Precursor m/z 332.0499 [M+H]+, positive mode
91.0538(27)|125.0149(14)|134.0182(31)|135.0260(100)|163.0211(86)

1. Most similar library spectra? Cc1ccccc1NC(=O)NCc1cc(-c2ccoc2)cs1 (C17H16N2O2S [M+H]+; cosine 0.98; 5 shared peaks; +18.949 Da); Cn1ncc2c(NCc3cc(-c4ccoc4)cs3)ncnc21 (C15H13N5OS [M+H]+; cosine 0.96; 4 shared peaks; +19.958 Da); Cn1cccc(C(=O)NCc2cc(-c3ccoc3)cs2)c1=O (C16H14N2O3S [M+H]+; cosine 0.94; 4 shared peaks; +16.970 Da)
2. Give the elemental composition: C17H14ClNO2S
3. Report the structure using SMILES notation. O=C(Cc1ccccc1Cl)NCc1cc(-c2ccoc2)cs1
4. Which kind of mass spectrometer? Orbitrap ID-X
5. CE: NCE 60%
